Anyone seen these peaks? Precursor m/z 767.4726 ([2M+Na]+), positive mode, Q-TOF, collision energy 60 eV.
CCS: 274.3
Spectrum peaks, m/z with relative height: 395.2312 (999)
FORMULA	C22H32N2O3
FRAGMENTS	395.2312 C22H32N2NaO3+
